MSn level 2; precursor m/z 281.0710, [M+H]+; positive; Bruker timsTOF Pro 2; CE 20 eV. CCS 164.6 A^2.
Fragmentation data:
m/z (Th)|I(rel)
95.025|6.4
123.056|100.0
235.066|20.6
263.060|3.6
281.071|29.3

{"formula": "C11H12N4O3S", "groups": "carboxylic acid, amide, pyrazole, thiazole", "smiles": "CCn1cc(C(=O)Nc2nc(CC(=O)O)cs2)cn1"}
